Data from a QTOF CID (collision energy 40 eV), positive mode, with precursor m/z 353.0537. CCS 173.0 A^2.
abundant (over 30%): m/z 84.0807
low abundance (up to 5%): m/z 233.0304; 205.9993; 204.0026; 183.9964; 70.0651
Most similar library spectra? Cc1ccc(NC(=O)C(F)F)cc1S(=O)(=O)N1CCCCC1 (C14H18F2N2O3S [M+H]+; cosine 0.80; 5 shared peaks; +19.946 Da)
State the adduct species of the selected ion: [M+H]+
Neutral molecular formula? C13H15ClF2N2O3S
Identify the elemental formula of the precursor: C13H16ClF2N2O3S+
Can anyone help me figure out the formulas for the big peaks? 204.0026 C8H5ClF2NO+, 84.0807 C5H10N+, 70.0651 C4H8N+
Loss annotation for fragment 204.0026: C5H11NO2S
Signature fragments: 84.0807 = tetrahydropyridinium (piperidine type)
Can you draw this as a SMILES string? O=C(Nc1ccc(Cl)c(S(=O)(=O)N2CCCCC2)c1)C(F)F
